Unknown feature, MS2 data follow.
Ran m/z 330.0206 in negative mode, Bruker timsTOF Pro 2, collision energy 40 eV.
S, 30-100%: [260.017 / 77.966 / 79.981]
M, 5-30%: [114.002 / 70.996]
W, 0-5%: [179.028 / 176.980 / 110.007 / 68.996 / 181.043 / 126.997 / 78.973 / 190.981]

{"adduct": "[M-H]-", "formula": "C9H12F3N3O3S2", "groups": "alcohol; aniline nitrogen; sulfonamide; pyrrolidine; thiazole; trifluoromethyl", "smiles": "Cc1nc(N2CCC(O)(C(F)(F)F)C2)sc1S(N)(=O)=O"}
